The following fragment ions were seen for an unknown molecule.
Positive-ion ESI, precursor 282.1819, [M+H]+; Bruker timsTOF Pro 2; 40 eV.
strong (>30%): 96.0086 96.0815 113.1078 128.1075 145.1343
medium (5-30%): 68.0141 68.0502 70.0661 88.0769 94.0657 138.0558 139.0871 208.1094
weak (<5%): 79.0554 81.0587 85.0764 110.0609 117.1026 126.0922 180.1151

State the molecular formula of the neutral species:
C14H23N3O3
Substance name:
N-[1-(2-methoxyethyl)pyrrolidin-3-yl]-3-(propan-2-yl)-1,2-oxazole-4-carboxamide
Structure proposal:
COCCN1CCC(NC(=O)c2conc2C(C)C)C1
